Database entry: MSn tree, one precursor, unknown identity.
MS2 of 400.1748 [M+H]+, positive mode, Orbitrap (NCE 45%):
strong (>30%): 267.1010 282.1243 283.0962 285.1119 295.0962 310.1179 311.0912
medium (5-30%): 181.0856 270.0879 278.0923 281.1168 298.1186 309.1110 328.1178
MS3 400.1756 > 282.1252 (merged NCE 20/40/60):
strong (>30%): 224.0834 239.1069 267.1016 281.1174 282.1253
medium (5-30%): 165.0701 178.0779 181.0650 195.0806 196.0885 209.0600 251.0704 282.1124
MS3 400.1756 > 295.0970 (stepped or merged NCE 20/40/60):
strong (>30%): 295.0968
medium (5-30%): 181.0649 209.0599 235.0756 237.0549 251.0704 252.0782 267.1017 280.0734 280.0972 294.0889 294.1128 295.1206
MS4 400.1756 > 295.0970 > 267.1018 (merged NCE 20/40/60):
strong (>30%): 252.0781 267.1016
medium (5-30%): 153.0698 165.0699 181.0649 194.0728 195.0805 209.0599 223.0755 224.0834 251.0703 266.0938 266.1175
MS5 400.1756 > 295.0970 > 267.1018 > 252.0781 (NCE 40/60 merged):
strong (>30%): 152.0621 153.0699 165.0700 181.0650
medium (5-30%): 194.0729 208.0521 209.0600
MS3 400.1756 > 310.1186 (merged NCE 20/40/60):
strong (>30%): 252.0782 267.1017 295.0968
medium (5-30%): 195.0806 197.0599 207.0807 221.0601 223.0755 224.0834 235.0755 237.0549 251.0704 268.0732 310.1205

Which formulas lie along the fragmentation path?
C22H26NO6+ -(C4H8NO3)-> C18H18O3+
C22H26NO6+ -(C4H11NO2)-> C18H15O4+ -(CO)-> C17H15O3+ -(CH3)-> C16H12O3+
C22H26NO6+ -(C3H8NO2)-> C19H18O4+
Formula	C22H25NO6
Class	Hydrocarbon derivatives / Tropones
Np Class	Alkaloids / Tyrosine alkaloids / Phenethylisoquinoline alkaloids
Name	colchicine
Smiles	COc1cc2c(c(OC)c1OC)-c1ccc(OC)c(=O)cc1C(NC(C)=O)CC2
